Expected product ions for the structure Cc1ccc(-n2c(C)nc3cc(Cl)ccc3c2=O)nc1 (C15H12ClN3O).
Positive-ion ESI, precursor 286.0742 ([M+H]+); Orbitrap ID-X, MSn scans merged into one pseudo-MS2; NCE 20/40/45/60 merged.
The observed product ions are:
strong (>30%): 177.021 286.074
medium (5-30%): 65.038 92.049 100.018 110.060 124.076 154.005 164.001
weak (<5%): 99.000 118.029 126.010 150.010 245.048 269.048
